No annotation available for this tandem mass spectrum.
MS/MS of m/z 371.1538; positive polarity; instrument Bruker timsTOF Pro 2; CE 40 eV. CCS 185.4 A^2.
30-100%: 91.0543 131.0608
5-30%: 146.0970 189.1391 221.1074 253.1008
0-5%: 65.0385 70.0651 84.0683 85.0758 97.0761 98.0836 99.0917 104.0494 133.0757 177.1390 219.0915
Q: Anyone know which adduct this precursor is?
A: [M+H]+
Q: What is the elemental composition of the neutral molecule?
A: C19H22N4O2S
Q: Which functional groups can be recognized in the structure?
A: tertiary amine; sulfonamide; benzene ring; piperazine; imidazole
Q: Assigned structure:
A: c12ccccc1nc(CN1CCN(S(=O)(=O)Cc3ccccc3)CC1)[nH]2
Q: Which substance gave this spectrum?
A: 2-[(4-phenylmethanesulfonylpiperazin-1-yl)methyl]-1H-1,3-benzodiazole
